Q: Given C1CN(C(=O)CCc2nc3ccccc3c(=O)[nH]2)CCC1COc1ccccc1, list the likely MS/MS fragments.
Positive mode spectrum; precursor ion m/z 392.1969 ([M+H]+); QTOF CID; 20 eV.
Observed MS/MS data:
> 30 % | 192.139, 201.066, 392.197
